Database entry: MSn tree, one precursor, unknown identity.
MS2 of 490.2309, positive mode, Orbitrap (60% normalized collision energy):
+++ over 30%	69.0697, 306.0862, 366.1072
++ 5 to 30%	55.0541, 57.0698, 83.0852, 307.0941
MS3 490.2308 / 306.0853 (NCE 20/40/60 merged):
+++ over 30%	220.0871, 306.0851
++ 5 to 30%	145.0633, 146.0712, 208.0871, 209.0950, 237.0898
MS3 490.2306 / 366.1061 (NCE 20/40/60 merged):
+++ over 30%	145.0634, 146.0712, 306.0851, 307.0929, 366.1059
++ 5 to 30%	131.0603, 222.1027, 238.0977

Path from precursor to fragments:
C26H31F3N3O3+, minus C11H20O2 gives C15H11F3N3O+
C26H31F3N3O3+, minus C9H16 gives C17H15F3N3O3+
Precursor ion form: [M+H]+
Formula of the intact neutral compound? C26H30F3N3O3
Proposed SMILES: CC1CC(n2c(Nc3ccc(OC(F)(F)F)cc3)nc3cc(CCC(=O)O)ccc32)CC(C)(C)C1
